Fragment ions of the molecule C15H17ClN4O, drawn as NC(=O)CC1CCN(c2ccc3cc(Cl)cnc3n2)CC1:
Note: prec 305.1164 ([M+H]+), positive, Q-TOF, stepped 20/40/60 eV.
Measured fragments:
163.0062/12 <C8H4ClN2+>
164.0138/8
179.0256/4
180.0334/4 <C8H7ClN3+>
192.0330/15 <C9H7ClN3+>
204.0321/2 <C10H7ClN3+>
206.0476/5 <C10H9ClN3+>
216.0322/9 <C11H7ClN3+>
218.0480/2 <C11H9ClN3+>
244.0641/34 <C13H11ClN3+>
246.0790/2 <C13H13ClN3+>
288.0903/17 <C15H15ClN3O+>
305.1166/100 <C15H18ClN4O+>
